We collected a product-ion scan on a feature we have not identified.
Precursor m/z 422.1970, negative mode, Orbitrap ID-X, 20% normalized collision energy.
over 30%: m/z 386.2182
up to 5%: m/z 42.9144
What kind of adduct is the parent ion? [M+Cl]-. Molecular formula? C20H29N5O3. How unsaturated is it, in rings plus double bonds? 9. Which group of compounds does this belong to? Diazinanes / Piperazines. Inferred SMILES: COc1ccccc1N1CCN(CCCNc2cc(=O)n(C)c(=O)n2C)CC1. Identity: urapidil.
